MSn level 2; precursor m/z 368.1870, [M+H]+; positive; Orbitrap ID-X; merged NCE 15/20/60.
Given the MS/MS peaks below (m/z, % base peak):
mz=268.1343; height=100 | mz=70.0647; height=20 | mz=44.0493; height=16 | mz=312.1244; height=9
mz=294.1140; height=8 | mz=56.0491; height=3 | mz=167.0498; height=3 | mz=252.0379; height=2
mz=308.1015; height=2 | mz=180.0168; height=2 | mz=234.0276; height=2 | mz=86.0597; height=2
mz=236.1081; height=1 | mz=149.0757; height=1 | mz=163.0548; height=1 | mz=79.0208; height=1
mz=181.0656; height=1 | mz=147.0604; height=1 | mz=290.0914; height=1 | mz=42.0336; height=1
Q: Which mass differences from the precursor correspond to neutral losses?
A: C4H8 (butene) to 312.1244, C5H8O2 (C5H8O2 (Boc group as isobutene + CO2)) to 268.1343
Q: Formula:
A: C19H26FNO5
Q: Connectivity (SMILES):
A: COC(=O)c1cc(C2CCN(C(=O)OC(C)(C)C)CC2CO)ccc1F
